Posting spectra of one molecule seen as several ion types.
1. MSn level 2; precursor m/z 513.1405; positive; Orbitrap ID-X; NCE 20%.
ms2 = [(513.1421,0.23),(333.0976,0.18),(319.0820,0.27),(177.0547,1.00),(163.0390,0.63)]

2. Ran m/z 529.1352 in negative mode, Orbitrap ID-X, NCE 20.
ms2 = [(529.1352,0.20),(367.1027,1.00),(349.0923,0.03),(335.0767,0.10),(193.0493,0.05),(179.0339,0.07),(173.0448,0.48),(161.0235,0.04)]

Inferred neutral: 530.1438 from 513.1405 as [M+H-H2O]+; 530.1425 from 529.1352 as [M-H]-
Determine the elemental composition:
C26H26O12
Main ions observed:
from the [M+H-H2O]+ precursor, 333.0976 C17H17O7+, 319.0820 C16H15O7+, 177.0547 C10H9O3+, 163.0390 C9H7O3+
Which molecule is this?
4-Caffeoyl-5-feruloylquinic acid
Structural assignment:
COc1cc(C=CC(=O)OC2CC(O)(C(=O)O)CC(O)C2OC(=O)C=Cc2ccc(O)c(O)c2)ccc1O
List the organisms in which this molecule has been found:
Coffea canephora
